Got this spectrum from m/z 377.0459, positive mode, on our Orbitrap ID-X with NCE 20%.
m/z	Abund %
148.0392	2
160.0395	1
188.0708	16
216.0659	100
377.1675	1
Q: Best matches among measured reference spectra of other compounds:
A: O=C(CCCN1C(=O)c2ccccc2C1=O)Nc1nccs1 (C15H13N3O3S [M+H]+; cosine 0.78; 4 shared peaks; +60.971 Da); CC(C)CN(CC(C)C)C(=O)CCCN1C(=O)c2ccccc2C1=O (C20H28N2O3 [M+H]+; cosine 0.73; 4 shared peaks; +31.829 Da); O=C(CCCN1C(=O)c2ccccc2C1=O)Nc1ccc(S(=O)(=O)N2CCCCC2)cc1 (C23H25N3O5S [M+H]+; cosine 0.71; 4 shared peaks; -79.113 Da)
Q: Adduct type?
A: [M+H]+
Q: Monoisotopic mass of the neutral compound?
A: 376.0381
Q: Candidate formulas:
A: C11H19Cl2F4O3P (+0.3 ppm), C18H14Cl2N2O3 (+1.3 ppm), C8H12Cl2F2N8O3 (+2.3 ppm), C9H9F5N6O3S (+2.5 ppm), C10H2F6N10 (+4.8 ppm); 100 CHNOPSFCl formulas within 5 ppm
Q: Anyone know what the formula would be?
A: C18H14Cl2N2O3
Q: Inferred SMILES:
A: O=C(CCCN1C(=O)c2ccccc2C1=O)Nc1cccc(Cl)c1Cl
